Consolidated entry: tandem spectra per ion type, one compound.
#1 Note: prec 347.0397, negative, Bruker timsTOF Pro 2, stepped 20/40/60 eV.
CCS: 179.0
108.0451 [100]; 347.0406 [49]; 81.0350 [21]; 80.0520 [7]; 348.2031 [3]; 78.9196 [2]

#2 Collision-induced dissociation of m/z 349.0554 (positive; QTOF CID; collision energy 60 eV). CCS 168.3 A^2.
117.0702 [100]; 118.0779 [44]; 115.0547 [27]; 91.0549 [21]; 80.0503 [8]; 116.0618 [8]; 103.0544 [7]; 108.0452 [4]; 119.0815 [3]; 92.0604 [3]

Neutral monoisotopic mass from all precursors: 348.0470 from 347.0397 as [M-H]-, 348.0481 from 349.0554 as [M+H]+.
- Identify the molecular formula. C16H17BrN2O2
- Interpreted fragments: from the [M-H]- precursor, 108.0451 C6H6NO-; 80.0520 C5H6N-
- Structural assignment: c1(C2CC2)ncoc1C(=O)NCCc1cccc(Br)c1C
